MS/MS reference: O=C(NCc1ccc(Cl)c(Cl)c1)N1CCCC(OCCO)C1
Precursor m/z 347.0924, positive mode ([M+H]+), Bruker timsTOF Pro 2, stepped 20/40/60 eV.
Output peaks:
#Product m/z;Abund
82.066;2
84.082;100
110.061;20
128.071;38
146.118;8
158.977;25
172.097;56
285.056;27
347.093;27
CCS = 176.1
